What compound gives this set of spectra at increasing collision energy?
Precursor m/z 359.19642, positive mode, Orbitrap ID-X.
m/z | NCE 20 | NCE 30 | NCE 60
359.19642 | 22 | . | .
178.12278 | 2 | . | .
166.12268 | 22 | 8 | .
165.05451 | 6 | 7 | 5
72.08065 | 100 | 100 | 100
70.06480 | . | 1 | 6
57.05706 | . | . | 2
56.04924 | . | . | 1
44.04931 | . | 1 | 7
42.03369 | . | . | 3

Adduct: [M+H]+
Fragments: 166.12268 C10H16NO+; 72.08065 C4H10N+
Formula: C20H26N2O4
Name: Itopride
Smiles: c1c(C(=O)NCc2ccc(OCCN(C)C)cc2)ccc(OC)c1OC
